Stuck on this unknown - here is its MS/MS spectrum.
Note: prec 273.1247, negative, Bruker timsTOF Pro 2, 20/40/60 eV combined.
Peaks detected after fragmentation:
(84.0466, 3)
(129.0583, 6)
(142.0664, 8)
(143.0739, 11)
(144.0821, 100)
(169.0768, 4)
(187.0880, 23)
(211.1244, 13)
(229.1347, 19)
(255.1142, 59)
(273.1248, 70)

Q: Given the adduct [M-H]-, what is the neutral mass? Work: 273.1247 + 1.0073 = 274.1320 Da.
Exam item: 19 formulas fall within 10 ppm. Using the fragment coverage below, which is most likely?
C15H18N2O3 +0.9 ppm, 97%
C9H19N6O2P +4.6 ppm, 56%
C8H15FN8O2 +6.5 ppm, 62%
C13H15FN6 -8.2 ppm, 58%
C15H18N2O3 explains m/z 211.1244 as C14H15N2-, a fragment for which C8H15FN8O2 has no subformula.
C15H18N2O3 (+0.9 ppm, RDBE 8) gives the best fit to the product ions.
Major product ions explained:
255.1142 C15H15N2O2-, loss of water (H2O)
229.1347 C14H17N2O-, loss of carbon dioxide (CO2)
211.1244 C14H15N2-, loss of CH2O3
187.0880 C11H11N2O-, loss of C4H6O2
169.0768 C11H9N2-, loss of C4H8O3
144.0821 C10H10N-, loss of C5H7NO3
143.0739 C10H9N-, loss of C5H8NO3
142.0664 C10H8N-, loss of C5H9NO3
129.0583 C9H7N-, loss of C6H10NO3
Substructure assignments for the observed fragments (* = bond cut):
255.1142 *C(=O)CCCNC(=O)c1cc2c(C)c(C)ccc2[nH]1
229.1347 *CCCNC(=O)c1cc2c(C)c(C)ccc2[nH]1
187.0880 *NC(=O)c1cc2c(C)c(C)ccc2[nH]1
144.0821 *c1cc2c(C)c(C)ccc2[nH]1
Best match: 4-[(4,5-dimethyl-1H-indol-2-yl)formamido]butanoic acid (C15H18N2O3), SMILES C(CCC(=O)O)NC(=O)c1cc2c(C)c(C)ccc2[nH]1
